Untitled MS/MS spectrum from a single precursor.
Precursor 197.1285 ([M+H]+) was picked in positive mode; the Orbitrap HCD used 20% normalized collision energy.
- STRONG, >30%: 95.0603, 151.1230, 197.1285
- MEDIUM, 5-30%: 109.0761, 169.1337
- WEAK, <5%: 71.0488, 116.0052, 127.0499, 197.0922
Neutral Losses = CO (carbon monoxide) to 169.1337, CH2O2 (formic acid (or H2O + CO)) to 151.1230
Formula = C10H16N2O2
Smiles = CC(C)(C)Cc1cn[nH]c1CC(=O)O
